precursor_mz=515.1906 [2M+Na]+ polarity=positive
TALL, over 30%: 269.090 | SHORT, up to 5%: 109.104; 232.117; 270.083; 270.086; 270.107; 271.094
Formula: C13H14N2O3
Groups: amide; alcohol; benzene ring
Smiles: Cc1ccc(-c2cnc(CNC(=O)CO)o2)cc1
Name: 2-hydroxy-N-{[5-(4-methylphenyl)-1,3-oxazol-2-yl]methyl}acetamide
Instrument: Bruker timsTOF Pro 2
Collision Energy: stepped 20/40/60 eV
Ccs: 238.5
